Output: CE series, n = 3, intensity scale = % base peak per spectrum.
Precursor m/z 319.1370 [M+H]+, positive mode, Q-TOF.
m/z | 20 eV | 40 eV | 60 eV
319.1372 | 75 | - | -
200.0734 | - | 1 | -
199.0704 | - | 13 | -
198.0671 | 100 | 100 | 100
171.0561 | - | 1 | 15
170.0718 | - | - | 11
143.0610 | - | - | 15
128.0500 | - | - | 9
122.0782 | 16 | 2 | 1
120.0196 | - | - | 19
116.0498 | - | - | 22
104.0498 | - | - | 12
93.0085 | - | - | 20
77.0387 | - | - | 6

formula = C16H16F2N4O
smiles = O=C(Nc1cnc(-c2ccccc2)nc1)N1CCCC1C(F)F
name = (2S)-2-(difluoromethyl)-N-(2-phenylpyrimidin-5-yl)pyrrolidine-1-carboxamide
